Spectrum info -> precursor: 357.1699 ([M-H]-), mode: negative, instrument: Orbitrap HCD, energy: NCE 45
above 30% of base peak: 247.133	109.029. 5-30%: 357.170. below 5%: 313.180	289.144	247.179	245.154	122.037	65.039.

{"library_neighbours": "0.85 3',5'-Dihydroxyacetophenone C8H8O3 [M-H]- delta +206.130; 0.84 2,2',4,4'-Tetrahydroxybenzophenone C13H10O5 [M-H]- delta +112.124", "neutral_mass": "358.1780", "formula": "C21H26O5", "fragments": "313.180 C20H25O3-, 247.133 C15H19O3-, 109.029 C6H5O2-", "name": "Malabaricone C", "smiles": "C(CCCCCCc1ccc(O)c(O)c1)CC(=O)c1c(O)cccc1O", "main_family": "Myristicaceae"}
